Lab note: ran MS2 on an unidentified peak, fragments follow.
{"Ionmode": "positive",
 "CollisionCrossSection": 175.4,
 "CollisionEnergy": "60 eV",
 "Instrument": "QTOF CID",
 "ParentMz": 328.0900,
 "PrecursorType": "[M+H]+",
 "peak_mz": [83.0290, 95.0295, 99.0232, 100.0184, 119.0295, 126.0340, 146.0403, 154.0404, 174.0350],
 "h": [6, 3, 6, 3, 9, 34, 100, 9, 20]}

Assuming [M+H]+, what neutral mass results? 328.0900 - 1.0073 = 327.0827 Da.
Note: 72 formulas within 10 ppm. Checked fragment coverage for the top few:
C19H15ClFNO +0.3 ppm, 100%
C10H11F2N9S +0.3 ppm, 100%
C14H12F3N3O3 -1.1 ppm, 100%
C17H11F2N3O2 +2.4 ppm, 100%
C12H12ClF2N7 +5.0 ppm, 100%
While C17H11F2N3O2 and C10H11F2N9S explain an equal share of the peaks, the assignment goes to C17H11F2N3O2 (+2.4 ppm, RDBE 13).
Interpretation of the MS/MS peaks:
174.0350 C10H5FNO+, loss of C7H7FN2O
146.0403 C9H5FN+, loss of C8H7FN2O2
126.0340 C9H4N+, loss of C8H8F2N2O2
Possible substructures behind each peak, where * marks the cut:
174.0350 *C(=O)c1cc(F)cc2cccnc12
146.0403 *c1cc(F)cc2cccnc12
126.0340 *c1cc(*)c2ncccc2c1
The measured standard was N-(3-carbamoyl-4-fluorophenyl)-6-fluoroquinoline-8-carboxamide (C17H11F2N3O2), SMILES NC(=O)c1cc(NC(=O)c2cc(F)cc3cccnc23)ccc1F.
Heads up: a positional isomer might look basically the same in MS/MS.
